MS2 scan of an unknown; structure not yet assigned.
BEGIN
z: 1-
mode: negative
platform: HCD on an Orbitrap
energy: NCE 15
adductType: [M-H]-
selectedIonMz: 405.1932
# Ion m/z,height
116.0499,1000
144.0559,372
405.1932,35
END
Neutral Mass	406.2005
Precursor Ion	C23H25N4O3-
Fragments	144.0559 C8H6N3-, 116.0499 C8H6N-
Formula	C23H26N4O3
Rdbe	13
Groups	ester, ketone, benzene ring
Smiles	CCOC(=O)C1=C(C)NC2=C(C(=O)CC(C)(C)C2)C1c1cn(-c2ccccc2)nn1
